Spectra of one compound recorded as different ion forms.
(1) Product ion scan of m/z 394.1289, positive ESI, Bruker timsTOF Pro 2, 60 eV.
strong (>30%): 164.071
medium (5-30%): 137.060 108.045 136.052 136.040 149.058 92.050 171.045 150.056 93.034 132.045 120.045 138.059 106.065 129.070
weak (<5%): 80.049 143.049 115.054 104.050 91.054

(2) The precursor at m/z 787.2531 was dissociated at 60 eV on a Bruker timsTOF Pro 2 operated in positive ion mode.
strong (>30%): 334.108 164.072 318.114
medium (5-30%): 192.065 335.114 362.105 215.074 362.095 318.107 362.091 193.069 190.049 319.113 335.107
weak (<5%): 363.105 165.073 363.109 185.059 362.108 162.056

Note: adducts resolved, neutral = 393.1216 from 394.1289 as [M+H]+; 393.1229 from 787.2531 as [2M+H]+.
{"formula": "C22H19NO6", "fragments": "from the [2M+H]+ precursor, 362.105 C21H16NO5+; 334.108 C20H16NO4+; 318.114 C20H16NO3+; 164.072 C9H10NO2+; 162.056 C9H8NO2+", "smiles": "COC(=O)c1ccc2ccccc2c1OCC(=O)Nc1ccc2c(c1)OCCO2", "name": "methyl 1-{[(2,3-dihydro-1,4-benzodioxin-6-yl)carbamoyl]methoxy}naphthalene-2-carboxylate"}
